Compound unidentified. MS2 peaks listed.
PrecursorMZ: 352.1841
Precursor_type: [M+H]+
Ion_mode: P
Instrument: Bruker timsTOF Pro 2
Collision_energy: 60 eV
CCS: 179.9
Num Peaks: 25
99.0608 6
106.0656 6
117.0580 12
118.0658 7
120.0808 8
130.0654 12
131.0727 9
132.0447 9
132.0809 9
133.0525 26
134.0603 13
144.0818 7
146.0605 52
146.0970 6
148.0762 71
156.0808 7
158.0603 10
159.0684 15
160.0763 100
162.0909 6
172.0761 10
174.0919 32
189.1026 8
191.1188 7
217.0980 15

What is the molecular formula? C18H23F2N3O2. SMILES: O=C(NC1CCC(F)(F)CC1)N1CC2CC(C1)c1cccc(=O)n1C2.
